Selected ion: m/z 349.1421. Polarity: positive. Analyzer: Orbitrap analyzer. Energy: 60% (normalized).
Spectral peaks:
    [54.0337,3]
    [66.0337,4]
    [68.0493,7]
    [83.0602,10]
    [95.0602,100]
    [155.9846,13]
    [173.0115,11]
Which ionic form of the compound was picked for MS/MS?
[M+H]+
Provide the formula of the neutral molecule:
C17H21ClN4O2
Substructure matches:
amide; pyridine; pyrazole; aryl chloride
Structure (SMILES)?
Cc1[nH]ncc1CNC(=O)c1cnc(OC2CCCCC2)c(Cl)c1
